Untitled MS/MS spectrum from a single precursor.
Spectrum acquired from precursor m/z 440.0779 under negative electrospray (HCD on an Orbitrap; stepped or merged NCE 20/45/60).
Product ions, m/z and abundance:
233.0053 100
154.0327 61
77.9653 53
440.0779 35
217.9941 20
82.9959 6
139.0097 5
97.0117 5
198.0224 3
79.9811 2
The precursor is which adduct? [M-H]-
What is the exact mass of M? 441.0851
Main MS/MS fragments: 233.0053 C7H9N2O3S2-, 217.9941 C7H8NO3S2-, 154.0327 C7H8NOS-, 82.9959 C4H3S-, 77.9653 NO2S-
Which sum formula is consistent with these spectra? C18H23N3O4S3
Which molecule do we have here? 1-{[4-(DIMETHYLCARBAMOYL)THIOPHEN-2-YL]SULFONYL}-N-[(THIOPHEN-2-YL)METHYL]PIPERIDINE-4-CARBOXAMIDE
Canonical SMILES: CN(C)C(=O)c1csc(S(=O)(=O)N2CCC(C(=O)NCc3cccs3)CC2)c1
